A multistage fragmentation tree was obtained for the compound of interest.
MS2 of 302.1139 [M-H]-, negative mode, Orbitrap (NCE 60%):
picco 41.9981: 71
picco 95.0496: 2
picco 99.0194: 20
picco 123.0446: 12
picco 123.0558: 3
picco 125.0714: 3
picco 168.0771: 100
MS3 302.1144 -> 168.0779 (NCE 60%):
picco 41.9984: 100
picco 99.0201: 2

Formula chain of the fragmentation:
C15H16N3O4- -(C8H6O2)-> C7H10N3O2-
- Which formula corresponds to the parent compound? C15H17N3O4
- Proposed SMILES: O=C1NC(=O)C2(CCCN(C(=O)Cc3ccc(O)cc3)C2)N1
